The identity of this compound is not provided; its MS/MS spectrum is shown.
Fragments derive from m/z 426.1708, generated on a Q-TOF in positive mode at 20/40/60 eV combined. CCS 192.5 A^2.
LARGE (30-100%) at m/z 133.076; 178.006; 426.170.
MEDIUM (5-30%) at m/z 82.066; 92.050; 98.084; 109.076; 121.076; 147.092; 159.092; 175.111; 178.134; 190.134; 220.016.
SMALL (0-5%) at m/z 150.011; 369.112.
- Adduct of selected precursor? [M+H]+
- Empirical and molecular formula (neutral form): C22H24ClN5O2
- Which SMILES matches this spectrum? Cc1onc(-c2ccccc2Cl)c1C(=O)NCc1cccnc1N1CCN(C)CC1
- Proper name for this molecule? 3-(2-chlorophenyl)-5-methyl-N-{[2-(4-methylpiperazin-1-yl)pyridin-3-yl]methyl}-1,2-oxazole-4-carboxamide
